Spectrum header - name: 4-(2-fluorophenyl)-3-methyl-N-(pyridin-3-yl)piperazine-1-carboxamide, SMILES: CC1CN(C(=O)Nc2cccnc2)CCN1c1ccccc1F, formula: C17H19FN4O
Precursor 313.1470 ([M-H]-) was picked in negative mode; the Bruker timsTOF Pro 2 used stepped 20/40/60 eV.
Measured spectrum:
strong (>30%): 193.1148 [C11H14FN2-] 313.1477 [C17H18FN4O-]
medium (5-30%): 110.0413 [C6H5FN-] 136.0571 [C8H7FN-] 173.1086 [C11H13N2-]
weak (<5%): 93.0459 [C5H5N2-] 116.0507 [C8H6N-]
